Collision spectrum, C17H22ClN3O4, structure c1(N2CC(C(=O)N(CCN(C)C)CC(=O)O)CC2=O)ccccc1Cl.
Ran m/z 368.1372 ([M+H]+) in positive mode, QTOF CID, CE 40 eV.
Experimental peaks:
[130.0508 35] = C5H8NO3+ / [156.0664 1000] = C7H10NO3+ / [194.0375 57] = C10H9ClNO+ / [323.0803 63] = C15H16ClN2O4+
Collision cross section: 183.9
